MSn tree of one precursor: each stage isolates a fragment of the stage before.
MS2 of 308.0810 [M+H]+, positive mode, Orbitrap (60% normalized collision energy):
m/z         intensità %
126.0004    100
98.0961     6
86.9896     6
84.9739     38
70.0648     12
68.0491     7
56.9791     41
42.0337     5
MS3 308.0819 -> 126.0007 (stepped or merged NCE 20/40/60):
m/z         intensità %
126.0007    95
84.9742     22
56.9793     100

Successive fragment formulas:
C12H14N5O3S+ -(C7H10N4O2)-> C5H4NOS+
State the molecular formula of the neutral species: C12H13N5O3S. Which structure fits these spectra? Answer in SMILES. Cc1nscc1C(=O)N1CCC(n2cc(C(=O)O)nn2)C1.
